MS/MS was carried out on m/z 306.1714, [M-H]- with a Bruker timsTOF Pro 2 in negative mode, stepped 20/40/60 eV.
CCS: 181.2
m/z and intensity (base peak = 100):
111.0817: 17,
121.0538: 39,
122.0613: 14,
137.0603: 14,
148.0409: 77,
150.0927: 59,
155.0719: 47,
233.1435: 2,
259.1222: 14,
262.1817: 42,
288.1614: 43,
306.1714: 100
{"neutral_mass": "307.1784", "precursor_ion": "C17H24NO4-", "fragments": "288.1614 C17H22NO3-, 262.1817 C16H24NO2-, 155.0719 C8H11O3-, 150.0927 C9H12NO-, 148.0409 C8H6NO2-", "neutral_losses": "H2O (water) to 288.1614; CO2 (carbon dioxide) to 262.1817", "formula": "C17H25NO4", "rdbe": "6", "groups": "carboxylic acid, amide, benzene ring", "smiles": "C(C)Oc1cc(NC(=O)CC(CC)(CC)C(=O)O)ccc1C", "name": "3-[(3-ethoxy-4-methylphenyl)carbamoyl]-2,2-diethylpropanoic acid"}
